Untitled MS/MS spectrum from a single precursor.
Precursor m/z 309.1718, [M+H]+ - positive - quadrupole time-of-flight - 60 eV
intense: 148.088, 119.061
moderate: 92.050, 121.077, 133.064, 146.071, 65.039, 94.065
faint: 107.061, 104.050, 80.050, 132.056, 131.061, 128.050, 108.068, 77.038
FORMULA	C18H20N4O
NAME	1-(2,3-dihydro-1H-indol-1-yl)-3-{5H,6H,7H,8H-pyrido[3,4-d]pyrimidin-7-yl}propan-1-one
SMILES	O=C(CCN1CCc2cncnc2C1)N1CCc2ccccc21
